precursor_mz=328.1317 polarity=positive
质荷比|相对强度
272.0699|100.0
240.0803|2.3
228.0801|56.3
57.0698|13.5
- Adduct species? [M+H]+
- Formula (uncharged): C14H21N3O4S
- Which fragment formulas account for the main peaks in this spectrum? 272.0699 C10H14N3O4S+, 228.0801 C9H14N3O2S+, 57.0698 C4H9+
- Mass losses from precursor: C4H8 (butene) to 272.0699; C5H8O2 (a Boc group, as isobutene + CO2) to 228.0801
- Give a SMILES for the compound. C1CN(c2nc(C)c(C(=O)O)s2)CCN1C(=O)OC(C)(C)C
- Which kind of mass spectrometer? Orbitrap ID-X
- Collision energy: NCE 20
